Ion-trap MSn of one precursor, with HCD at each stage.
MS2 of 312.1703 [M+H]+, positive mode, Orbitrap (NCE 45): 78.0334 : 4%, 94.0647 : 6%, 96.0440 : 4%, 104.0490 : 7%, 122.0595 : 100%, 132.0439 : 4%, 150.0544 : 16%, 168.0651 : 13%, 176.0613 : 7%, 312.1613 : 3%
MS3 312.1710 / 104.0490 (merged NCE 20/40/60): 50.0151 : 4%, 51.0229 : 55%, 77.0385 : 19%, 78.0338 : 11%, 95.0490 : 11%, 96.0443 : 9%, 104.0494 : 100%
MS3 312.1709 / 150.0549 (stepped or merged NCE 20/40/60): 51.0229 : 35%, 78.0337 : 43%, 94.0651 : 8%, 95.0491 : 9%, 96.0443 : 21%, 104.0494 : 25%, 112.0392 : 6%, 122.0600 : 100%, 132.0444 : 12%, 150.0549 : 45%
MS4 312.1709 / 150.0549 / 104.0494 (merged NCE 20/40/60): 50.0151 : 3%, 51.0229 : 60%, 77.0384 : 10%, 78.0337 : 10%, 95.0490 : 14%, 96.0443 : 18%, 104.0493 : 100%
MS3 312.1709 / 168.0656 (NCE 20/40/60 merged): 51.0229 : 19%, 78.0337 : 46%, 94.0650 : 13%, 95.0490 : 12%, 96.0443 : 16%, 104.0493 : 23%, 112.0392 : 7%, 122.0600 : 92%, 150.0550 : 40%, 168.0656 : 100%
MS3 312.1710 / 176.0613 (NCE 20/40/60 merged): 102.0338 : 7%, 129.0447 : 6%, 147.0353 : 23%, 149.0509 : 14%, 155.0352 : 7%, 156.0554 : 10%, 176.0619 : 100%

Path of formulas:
C18H22N3O2+, minus C11H16N2O2 gives C7H6N+
C18H22N3O2+, minus C10H14N2 gives C8H8NO2+, minus CH2O2 gives C7H6N+
Formula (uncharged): C18H21N3O2
Suggested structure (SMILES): CCOc1cccnc1C(=O)N1CCC(Cc2ccncc2)C1
